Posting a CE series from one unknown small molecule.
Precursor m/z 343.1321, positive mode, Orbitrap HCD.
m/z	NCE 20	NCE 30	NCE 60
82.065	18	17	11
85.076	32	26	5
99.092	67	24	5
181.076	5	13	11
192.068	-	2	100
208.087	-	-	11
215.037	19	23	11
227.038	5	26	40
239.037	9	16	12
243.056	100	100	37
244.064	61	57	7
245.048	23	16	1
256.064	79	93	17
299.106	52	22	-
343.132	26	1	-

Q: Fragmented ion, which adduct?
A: [M+H]+
Q: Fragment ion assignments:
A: 299.106 C16H16ClN4+, 256.064 C14H11ClN3+, 244.064 C13H11ClN3+, 239.037 C14H8ClN2+, 227.038 C13H8ClN2+, 215.037 C12H8ClN2+, 208.087 C13H10N3+, 192.068 C13H8N2+
Q: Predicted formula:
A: C18H19ClN4O
Q: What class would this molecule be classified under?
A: Dibenzodiazepines
Q: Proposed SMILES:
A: C[N+]1([O-])CCN(C2=Nc3cc(Cl)ccc3Nc3ccccc32)CC1
Q: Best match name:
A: Clozapine N-oxide
